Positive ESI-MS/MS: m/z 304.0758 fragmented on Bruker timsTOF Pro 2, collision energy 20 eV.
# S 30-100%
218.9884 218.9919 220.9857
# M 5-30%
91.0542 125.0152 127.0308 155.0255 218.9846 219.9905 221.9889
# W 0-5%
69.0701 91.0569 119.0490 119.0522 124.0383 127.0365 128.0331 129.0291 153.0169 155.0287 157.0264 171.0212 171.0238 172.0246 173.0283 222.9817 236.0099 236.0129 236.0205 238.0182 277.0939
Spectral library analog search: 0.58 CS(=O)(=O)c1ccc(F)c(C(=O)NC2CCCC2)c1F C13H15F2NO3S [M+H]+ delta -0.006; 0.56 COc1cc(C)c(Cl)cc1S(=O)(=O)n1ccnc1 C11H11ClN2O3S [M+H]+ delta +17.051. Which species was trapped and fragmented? [M+H]+. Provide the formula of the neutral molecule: C13H18ClNO3S. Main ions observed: 236.0129 C8H11ClNO3S+, 218.9884 C8H8ClO3S+, 155.0255 C8H8ClO+, 127.0308 C7H8Cl+, 125.0152 C7H6Cl+, 91.0542 C7H7+. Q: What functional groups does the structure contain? methoxy; sulfonamide; benzene ring; aryl chloride. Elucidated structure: COc1cc(C)c(Cl)cc1S(=O)(=O)NC1CCCC1.
